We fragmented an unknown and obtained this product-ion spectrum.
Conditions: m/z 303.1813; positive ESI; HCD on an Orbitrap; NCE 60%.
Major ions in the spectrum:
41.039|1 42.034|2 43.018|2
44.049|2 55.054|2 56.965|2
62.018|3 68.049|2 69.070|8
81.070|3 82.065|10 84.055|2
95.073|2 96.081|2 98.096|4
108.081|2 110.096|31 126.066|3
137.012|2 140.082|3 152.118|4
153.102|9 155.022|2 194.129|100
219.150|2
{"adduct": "[M+H]+", "formula": "C16H22N4O2", "groups": "tertiary amine; pyridine; piperidine", "smiles": "Cc1nc(CN2CCC(COc3ccncc3C)CC2)no1", "name": "3-methyl-4-({1-[(5-methyl-1,2,4-oxadiazol-3-yl)methyl]piperidin-4-yl}methoxy)pyridine"}
